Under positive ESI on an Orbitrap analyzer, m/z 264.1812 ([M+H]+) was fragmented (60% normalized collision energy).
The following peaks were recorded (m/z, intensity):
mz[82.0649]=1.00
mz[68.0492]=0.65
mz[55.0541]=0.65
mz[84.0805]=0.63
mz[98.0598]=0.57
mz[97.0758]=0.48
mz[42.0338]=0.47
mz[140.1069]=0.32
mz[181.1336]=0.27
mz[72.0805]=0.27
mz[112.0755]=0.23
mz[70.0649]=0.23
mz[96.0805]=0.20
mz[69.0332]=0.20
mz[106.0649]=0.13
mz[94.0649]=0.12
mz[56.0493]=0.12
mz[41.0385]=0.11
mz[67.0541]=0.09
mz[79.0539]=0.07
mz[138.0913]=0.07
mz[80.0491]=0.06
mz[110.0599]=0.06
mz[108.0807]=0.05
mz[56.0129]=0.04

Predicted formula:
C13H21N5O
Fragment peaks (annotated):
82.0649 C5H8N+, 68.0492 C4H6N+, 55.0541 C4H7+
Notable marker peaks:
70.0649 = pyrrolinium (proline/pyrrolidine immonium)
Unsaturation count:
6
Can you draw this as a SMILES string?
Cn1cc(CN2CCC(C(=O)N3CCCC3)C2)nn1
